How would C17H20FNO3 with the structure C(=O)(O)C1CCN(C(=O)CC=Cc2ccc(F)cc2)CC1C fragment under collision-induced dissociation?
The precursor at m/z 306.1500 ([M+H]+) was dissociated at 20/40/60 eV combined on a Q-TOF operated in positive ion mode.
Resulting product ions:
abundant (over 30%): m/z 135.0609; 144.1024; 306.1503
less abundant (5 to 30%): m/z 98.0967; 109.0454; 115.0548; 126.0918; 133.0452
low abundance (up to 5%): m/z 81.0698; 124.0767; 142.0870; 163.0561; 170.0813
CCS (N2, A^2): 177.0
